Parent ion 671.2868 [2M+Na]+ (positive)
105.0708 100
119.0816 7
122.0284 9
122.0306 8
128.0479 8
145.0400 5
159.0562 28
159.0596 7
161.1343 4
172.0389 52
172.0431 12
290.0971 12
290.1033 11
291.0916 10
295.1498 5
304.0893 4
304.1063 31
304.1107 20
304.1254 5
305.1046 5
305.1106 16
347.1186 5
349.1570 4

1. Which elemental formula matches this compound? C19H20N2O3
2. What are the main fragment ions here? 172.0389 C10H6NO2+; 159.0562 C9H7N2O+; 145.0400 C8H5N2O+; 128.0479 C7H7NNa+; 105.0708 C8H9+
3. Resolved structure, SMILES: c1(C)cccc2c1CCN2C(=O)c1ccnc(OC2CCOC2)c1
4. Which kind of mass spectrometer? Bruker timsTOF Pro 2
5. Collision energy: 60 eV
